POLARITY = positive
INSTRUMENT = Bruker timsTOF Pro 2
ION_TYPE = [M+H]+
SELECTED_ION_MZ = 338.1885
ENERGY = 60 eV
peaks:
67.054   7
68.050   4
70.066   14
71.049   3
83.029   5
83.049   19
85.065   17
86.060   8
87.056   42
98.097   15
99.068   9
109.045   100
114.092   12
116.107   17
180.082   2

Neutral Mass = 337.1802
Precursor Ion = C17H25FN3O3+
Formula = C17H24FN3O3
Rdbe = 7
Groups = amide; urea; benzene ring; aryl fluoride
Smiles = CN(CC1CCCO1)C(=O)NCCNC(=O)Cc1ccc(F)cc1
